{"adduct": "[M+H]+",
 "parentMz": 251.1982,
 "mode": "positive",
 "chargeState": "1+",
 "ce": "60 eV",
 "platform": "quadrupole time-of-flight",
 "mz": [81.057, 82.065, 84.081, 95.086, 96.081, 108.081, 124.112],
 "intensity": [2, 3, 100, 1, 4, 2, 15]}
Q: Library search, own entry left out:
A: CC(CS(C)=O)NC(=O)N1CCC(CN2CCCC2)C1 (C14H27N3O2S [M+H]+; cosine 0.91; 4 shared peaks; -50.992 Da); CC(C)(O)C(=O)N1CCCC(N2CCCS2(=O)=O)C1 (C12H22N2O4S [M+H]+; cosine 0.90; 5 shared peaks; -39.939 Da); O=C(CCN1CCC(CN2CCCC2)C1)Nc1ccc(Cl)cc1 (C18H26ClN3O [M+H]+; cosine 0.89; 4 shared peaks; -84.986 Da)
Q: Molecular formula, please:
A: C12H22N6
Q: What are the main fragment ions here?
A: 124.112 C8H14N+, 96.081 C6H10N+, 84.081 C5H10N+
Q: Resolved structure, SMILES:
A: C1CC(CN2CCCC2)CN1Cc1nnn(C)n1
Q: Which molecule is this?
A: 2-methyl-5-({3-[(pyrrolidin-1-yl)methyl]pyrrolidin-1-yl}methyl)-2H-1,2,3,4-tetrazole
